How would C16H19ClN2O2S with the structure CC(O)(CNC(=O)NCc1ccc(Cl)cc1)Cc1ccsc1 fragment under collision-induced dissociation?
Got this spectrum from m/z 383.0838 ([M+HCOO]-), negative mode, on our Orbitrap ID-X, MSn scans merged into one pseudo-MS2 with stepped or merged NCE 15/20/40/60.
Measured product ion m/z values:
Mz = [44.998, 70.030, 72.045, 98.025, 196.044, 239.059, 337.078, 383.083]
ab = [100, 9, 9, 17, 8, 26, 100, 22]
